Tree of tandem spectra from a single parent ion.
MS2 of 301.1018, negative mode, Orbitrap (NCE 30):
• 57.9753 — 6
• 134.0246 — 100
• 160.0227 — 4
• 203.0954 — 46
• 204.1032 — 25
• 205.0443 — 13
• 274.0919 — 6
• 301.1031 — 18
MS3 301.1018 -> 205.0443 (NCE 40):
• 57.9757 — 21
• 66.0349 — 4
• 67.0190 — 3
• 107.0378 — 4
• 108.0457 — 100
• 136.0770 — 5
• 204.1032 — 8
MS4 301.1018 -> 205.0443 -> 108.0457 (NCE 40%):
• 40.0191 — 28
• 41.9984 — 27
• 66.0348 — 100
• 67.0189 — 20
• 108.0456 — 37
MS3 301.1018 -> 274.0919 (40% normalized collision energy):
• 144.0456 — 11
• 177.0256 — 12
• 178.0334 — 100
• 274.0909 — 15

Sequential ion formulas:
C16H17N2O2S- -(C6H8O)-> C10H9N2OS- -(C4H3NS)-> C6H6NO-
C16H17N2O2S- -(CHN)-> C15H16NO2S-
{"adduct": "[M-H]-", "formula": "C16H18N2O2S", "smiles": "O=C(Nc1cccc(OCc2cscn2)c1)C1CCCC1"}
